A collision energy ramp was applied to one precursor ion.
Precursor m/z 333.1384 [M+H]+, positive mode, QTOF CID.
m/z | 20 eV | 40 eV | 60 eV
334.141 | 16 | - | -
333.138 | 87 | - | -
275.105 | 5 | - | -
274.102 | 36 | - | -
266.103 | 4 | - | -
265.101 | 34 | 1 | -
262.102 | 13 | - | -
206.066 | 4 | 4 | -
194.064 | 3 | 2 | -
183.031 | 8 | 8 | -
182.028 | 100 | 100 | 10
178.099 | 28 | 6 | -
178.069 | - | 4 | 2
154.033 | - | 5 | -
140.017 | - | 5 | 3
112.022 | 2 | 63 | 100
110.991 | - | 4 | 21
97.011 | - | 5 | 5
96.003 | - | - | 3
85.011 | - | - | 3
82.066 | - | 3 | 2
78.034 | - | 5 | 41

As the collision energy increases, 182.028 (C8H8NO2S+) gives way to 112.022 (C5H6NS+) as the dominant ion.
- What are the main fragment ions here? 274.102 C14H16N3OS+, 265.101 C13H17N2O2S+, 262.102 C13H16N3OS+, 182.028 C8H8NO2S+, 178.099 C9H12N3O+, 112.022 C5H6NS+, 110.991 C5H3OS+, 78.034 C5H4N+
- Neutral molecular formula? C16H20N4O2S
- Report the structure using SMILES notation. CC(=O)NCc1ccc(C(=O)N2CCCC(n3cccn3)C2)s1
